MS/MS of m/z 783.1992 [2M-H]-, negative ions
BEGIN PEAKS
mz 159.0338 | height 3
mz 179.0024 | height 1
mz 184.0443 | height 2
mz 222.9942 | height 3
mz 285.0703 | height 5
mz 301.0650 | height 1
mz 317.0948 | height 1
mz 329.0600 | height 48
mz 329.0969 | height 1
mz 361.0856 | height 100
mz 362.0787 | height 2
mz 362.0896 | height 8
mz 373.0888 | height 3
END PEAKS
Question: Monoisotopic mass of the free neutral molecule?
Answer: 392.1042
Question: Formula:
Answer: C18H20N2O6S
Question: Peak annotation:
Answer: 329.0600 C16H13N2O4S-; 285.0703 C15H13N2O2S-
Question: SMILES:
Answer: COC(=O)C(CO)NC(=O)c1cccc(S(=O)(=O)Nc2cccc(C)c2)c1
Question: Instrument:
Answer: Bruker timsTOF Pro 2
Question: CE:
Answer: 60 eV
Question: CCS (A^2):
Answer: 263.2
